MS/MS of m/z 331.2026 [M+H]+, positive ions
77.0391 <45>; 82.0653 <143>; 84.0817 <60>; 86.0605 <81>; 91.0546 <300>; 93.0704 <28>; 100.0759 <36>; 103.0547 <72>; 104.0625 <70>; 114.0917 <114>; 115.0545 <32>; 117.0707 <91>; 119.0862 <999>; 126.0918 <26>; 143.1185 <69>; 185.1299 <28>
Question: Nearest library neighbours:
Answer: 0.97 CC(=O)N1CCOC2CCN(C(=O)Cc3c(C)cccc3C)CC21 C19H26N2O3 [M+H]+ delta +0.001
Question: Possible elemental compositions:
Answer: C18H31ClO3 (-2.6 ppm), C19H26N2O3 (+3.0 ppm), C17H28F2N2S (+3.6 ppm), C13H28F2N2O5 (-4.0 ppm), C14H26F4N2O2 (+6.9 ppm); 25 CHNOPSFCl formulas within 10 ppm
Question: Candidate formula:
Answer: C19H26N2O3
Question: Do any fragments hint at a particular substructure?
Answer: 100.0759 = methylene-morpholinium; 91.0546 = benzyl/tropylium; 84.0817 = tetrahydropyridinium (piperidine type); 77.0391 = phenyl
Question: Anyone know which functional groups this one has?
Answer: amide; benzene ring; piperidine; morpholine
Question: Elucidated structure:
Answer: O=C(C)N1CCOC2CCN(C(=O)Cc3cc(C)ccc3C)CC21
Question: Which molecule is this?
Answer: 1-{4-acetyl-octahydro-2H-pyrido[4,3-b][1,4]oxazin-6-yl}-2-(2,5-dimethylphenyl)ethan-1-one
Question: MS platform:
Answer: Bruker timsTOF Pro 2
Question: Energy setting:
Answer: 60 eV
Question: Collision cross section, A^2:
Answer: 179.7
